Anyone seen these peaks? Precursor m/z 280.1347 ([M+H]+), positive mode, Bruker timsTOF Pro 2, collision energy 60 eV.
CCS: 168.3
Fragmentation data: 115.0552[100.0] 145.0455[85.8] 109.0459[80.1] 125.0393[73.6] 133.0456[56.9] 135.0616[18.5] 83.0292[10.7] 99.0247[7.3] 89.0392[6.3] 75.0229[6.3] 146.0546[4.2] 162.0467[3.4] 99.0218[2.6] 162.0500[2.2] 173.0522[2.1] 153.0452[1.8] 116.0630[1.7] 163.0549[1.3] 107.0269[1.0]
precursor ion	C15H19FNO3+
fragments	145.0455 C10H6F+, 133.0456 C9H6F+, 109.0459 C7H6F+
diagnostic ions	109.0459 = fluorobenzyl
formula	C15H18FNO3
smiles	O=C(NCC1COCCO1)C1CC1c1cccc(F)c1
